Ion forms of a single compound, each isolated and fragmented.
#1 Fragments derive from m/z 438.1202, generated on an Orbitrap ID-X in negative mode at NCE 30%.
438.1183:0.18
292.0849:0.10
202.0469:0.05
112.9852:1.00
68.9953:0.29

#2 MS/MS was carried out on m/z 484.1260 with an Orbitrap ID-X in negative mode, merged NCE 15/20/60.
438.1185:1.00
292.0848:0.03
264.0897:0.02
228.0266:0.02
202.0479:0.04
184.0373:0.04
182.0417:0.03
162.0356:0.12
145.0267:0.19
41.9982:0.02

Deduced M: 439.1275 from 438.1202 as [M-H]-; 439.1278 from 484.1260 as [M+HCOO]-.
- Neutral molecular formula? C21H21ClF3N3O2
- Formula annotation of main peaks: from the [M-H]- precursor, 292.0849 C14H15ClN3O2-, 68.9953 CF3-
- Compound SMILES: O=C(CNC(=O)c1cccc(C(F)(F)F)c1)NC1CCN(Cc2ccc(Cl)cc2)C1
- So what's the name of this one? CCR2 antagonist 4
